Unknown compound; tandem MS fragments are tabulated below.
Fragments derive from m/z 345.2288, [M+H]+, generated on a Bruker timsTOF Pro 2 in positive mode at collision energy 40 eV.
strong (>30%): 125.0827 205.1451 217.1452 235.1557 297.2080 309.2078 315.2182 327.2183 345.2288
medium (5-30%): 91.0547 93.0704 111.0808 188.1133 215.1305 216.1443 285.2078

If [M+H]+ is correct, the neutral compound is 345.2288 - 1.0073 = 344.2215 Da.
Filtering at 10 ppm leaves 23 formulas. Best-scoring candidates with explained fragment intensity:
C19H28N4O2 +0.9 ppm, 88%
C17H33N2O3P -3.9 ppm, 84%
C18H32O6 +4.7 ppm, 72%
The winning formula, C19H28N4O2, shows a +0.9 ppm deviation and RDBE 8.
Assigned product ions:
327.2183 C19H27N4O+, loss of water (H2O)
315.2182 C18H27N4O+, loss of formaldehyde (CH2O)
235.1557 C12H19N4O+, loss of C7H10O
217.1452 C12H17N4+, loss of C7H12O2
125.0827 C5H9N4+, loss of C14H20O2
Substructures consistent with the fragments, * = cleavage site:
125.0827 *Nc1ncc(C)c(N*)n1
Spectrum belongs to N2,N4-bis(2-cyclopropyloxolan-3-yl)-5-methylpyrimidine-2,4-diamine (C19H28N4O2); structure given as Cc1cnc(NC2CCOC2C2CC2)nc1NC1CCOC1C1CC1.
